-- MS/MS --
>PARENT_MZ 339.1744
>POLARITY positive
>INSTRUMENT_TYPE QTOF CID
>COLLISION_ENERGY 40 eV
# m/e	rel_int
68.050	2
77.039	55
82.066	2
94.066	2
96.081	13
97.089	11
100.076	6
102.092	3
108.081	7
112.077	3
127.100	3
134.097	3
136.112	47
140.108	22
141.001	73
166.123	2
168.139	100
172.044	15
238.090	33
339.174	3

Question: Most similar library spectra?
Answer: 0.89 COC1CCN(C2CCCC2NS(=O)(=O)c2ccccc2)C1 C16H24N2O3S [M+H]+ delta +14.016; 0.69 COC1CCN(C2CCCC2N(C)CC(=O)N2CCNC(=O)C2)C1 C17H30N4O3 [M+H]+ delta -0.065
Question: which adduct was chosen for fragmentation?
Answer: [M+H]+
Question: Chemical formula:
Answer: C17H26N2O3S
Question: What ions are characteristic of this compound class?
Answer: 77.039 = phenyl
Question: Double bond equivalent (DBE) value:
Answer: 6
Question: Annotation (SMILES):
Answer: COC1CCN(C2CCCC2N(C)S(=O)(=O)c2ccccc2)C1
